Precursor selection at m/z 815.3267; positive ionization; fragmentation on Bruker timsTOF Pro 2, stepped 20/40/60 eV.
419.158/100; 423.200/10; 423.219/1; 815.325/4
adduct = [2M+Na]+
formula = C22H24N2O5
fragments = 419.158 C22H24N2NaO5+
